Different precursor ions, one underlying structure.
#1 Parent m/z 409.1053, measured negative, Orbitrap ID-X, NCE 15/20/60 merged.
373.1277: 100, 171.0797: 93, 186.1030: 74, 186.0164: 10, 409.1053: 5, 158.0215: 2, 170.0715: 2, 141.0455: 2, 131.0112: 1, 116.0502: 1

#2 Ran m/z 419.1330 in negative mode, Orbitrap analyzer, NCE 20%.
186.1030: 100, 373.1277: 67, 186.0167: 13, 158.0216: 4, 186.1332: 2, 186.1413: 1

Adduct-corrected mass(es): 374.1359 from 409.1053 as [M+Cl]-, 374.1348 from 419.1330 as [M+HCOO]-.
Molecular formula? C19H17F3N4O. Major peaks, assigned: from the [M+Cl]- precursor, 373.1277 C19H16F3N4O-; 186.1030 C11H12N3-; 171.0797 C10H9N3-. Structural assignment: Cc1nn(C)c(NC(=O)NCc2cc(F)c(F)c(F)c2)c1-c1ccccc1.
